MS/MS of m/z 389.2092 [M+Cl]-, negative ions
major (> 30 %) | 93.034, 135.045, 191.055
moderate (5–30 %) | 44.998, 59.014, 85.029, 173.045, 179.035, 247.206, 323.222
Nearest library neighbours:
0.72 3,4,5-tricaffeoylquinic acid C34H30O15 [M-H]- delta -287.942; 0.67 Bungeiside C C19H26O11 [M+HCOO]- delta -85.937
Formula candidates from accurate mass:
C14H35N4O4P (+0.6 ppm), C18H36F2O2S (-1.7 ppm), C20H34O5 (-2.3 ppm), C16H30F4N4 (-2.4 ppm), C21H38S2 (-4.8 ppm); 13 CHNOPSFCl formulas within 5 ppm
Provide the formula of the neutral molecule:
C20H34O5
Ion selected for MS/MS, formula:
C20H34ClO5-
Which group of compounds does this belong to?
Prenol lipids / Diterpenoids
Structural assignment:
CC1CCC2(CO)C(C(=O)O)=CCCC2C1(C)CCC(CO)CCO
Instrument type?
Orbitrap ID-X
Which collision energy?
60% (normalized)
